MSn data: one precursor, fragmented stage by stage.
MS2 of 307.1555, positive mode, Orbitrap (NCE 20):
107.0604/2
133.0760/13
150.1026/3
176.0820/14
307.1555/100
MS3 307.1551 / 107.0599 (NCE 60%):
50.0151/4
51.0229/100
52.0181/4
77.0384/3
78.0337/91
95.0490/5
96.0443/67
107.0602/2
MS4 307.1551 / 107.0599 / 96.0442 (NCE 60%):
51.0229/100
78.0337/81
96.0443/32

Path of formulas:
C18H19N4O+, minus C12H12N2O gives C6H7N2+
Question: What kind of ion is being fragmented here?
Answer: [M+H]+
Question: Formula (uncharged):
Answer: C18H18N4O
Question: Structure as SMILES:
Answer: O=C(Cc1c[nH]c2ccccc12)NC1CN(c2ccccn2)C1
